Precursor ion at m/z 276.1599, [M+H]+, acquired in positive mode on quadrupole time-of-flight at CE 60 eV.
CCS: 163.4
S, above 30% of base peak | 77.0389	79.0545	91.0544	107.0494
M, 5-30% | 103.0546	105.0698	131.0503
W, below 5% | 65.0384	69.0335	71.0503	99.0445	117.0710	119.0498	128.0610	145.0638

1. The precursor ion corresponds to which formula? C16H22NO3+
2. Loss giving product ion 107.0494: C9H15NO2
3. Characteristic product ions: 91.0544 = benzyl/tropylium, 77.0389 = phenyl
4. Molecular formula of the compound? C16H21NO3
5. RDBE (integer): 7
6. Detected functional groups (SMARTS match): amide; benzene ring
7. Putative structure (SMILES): O=C(NCc1ccccc1OCC1CC1)C1CCOC1
8. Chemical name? N-{[2-(cyclopropylmethoxy)phenyl]methyl}oxolane-3-carboxamide
